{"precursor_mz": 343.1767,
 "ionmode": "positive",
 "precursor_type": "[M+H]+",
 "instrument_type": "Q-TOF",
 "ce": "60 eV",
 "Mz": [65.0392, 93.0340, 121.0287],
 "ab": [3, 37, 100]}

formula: C18H22N4O3
precursor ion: C18H23N4O3+
fragments: 121.0287 C7H5O2+, 93.0340 C6H5O+
smiles: O=C(c1ccc(OCC2CC2)cc1)N1CCC(O)(Cn2ccnn2)C1
name: 1-[4-(cyclopropylmethoxy)benzoyl]-3-[(1H-1,2,3-triazol-1-yl)methyl]pyrrolidin-3-ol
